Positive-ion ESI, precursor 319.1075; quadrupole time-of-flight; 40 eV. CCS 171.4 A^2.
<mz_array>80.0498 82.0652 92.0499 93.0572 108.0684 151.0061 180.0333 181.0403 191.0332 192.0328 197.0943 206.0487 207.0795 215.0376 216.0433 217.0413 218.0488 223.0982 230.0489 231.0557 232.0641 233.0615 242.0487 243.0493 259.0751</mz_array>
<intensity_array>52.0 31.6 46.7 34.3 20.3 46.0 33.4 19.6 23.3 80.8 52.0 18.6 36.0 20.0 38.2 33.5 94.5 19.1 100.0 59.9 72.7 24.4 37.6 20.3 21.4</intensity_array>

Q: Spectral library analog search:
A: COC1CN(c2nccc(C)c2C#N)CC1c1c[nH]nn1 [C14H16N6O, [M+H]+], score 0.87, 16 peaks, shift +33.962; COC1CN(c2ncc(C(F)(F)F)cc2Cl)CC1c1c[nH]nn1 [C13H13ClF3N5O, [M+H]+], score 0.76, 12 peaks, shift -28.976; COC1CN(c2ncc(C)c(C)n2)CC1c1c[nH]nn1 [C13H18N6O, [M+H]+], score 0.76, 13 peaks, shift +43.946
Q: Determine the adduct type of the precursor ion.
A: [M+H]+
Q: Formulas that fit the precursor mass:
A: C7H14F4N8S (+1.2 ppm), C11H16ClFN6O2 (-1.6 ppm), C14H15ClN6O (+2.0 ppm), C7H11F5N8O (+8.3 ppm), C8H22N4O5S2 (-9.2 ppm); 71 CHNOPSFCl formulas within 10 ppm
Q: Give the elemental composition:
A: C14H15ClN6O
Q: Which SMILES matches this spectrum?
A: COC1CN(c2nc(C)c(C#N)cc2Cl)CC1c1c[nH]nn1
